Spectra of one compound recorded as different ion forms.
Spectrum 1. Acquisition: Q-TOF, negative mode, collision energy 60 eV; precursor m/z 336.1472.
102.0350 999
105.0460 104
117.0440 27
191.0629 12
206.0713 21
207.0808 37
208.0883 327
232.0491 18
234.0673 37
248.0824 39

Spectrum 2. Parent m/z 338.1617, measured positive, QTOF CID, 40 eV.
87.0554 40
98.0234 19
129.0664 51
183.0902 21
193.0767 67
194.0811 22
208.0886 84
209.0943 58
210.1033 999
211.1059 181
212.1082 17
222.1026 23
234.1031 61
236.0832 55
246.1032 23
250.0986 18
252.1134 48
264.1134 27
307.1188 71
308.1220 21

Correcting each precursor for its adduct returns 337.1545 from 336.1472 as [M-H]-, 337.1544 from 338.1617 as [M+H]+.
Based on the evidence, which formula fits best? C18H19N5O2
Peak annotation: from the [M+H]+ precursor, 307.1188 C17H15N4O2+; 234.1031 C15H12N3+; 210.1033 C13H12N3+; 208.0886 C13H10N3+; 193.0767 C13H9N2+
Inferred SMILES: c1cccc2c1cnn2-c1ccc(NC(=O)CCNC(=O)NC)cc1
